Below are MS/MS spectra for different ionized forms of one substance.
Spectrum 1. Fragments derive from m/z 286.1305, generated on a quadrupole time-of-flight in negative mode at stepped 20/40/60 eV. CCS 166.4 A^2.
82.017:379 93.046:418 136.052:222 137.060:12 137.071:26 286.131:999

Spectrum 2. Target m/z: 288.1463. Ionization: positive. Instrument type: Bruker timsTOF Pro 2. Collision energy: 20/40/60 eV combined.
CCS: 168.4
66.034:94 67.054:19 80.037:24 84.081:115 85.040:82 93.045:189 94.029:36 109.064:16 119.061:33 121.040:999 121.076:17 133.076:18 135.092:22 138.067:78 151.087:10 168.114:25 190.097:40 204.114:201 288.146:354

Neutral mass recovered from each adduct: 287.1378 from 286.1305 as [M-H]-; 287.1390 from 288.1463 as [M+H]+.
FORMULA: C14H17N5O2
FRAGMENTS: from the [M+H]+ precursor, 204.114 C11H14N3O+, 121.040 C6H5N2O+, 93.045 C5H5N2+, 84.081 C5H10N+, 66.034 C4H4N+
SMILES: Cc1ncncc1C(=O)NC1CCCC1Oc1cn[nH]c1
